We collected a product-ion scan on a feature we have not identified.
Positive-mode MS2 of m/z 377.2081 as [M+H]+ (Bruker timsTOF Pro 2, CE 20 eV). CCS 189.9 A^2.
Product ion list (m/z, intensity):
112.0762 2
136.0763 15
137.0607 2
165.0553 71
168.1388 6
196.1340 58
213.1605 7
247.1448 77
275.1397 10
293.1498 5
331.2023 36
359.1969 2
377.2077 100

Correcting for [M+H]+, the parent compound comes out at 377.2081 - 1.0073 = 376.2008 Da.
10 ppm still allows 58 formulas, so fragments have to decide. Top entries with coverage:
C13H28N8O3S +0.8 ppm, 98%
C20H28N2O5 +2.7 ppm, 100%
C18H25FN6O2 -3.9 ppm, 73%
C14H29N6O4P +5.4 ppm, 73%
Fragment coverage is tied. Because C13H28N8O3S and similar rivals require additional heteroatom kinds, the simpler C20H28N2O5 is chosen (+2.7 ppm; RDBE 8).
Fragment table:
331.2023 C19H27N2O3+, loss of formic acid (or H2O + CO) (CH2O2)
275.1397 C15H19N2O3+, loss of C5H10O2
247.1448 C14H19N2O2+, loss of C6H10O3
213.1605 C11H21N2O2+, loss of C9H8O3
196.1340 C11H18NO2+, loss of C9H11NO3
165.0553 C9H9O3+, loss of C11H20N2O2
136.0763 C8H10NO+, loss of C12H19NO4
Fragment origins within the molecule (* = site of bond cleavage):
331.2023 *C(NC(=O)C1CCCN(C(=O)C(C)(C)C)C1)c1ccc(OC)cc1
247.1448 *C(NC(=O)C1CCCN(*)C1)c1ccc(OC)cc1
213.1605 *NC(=O)C1CCCN(C(=O)C(C)(C)C)C1
196.1340 *C(=O)C1CCCN(C(=O)C(C)(C)C)C1
Formula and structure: C20H28N2O5; COc1ccc(C(NC(=O)C2CCCN(C(=O)C(C)(C)C)C2)C(=O)O)cc1
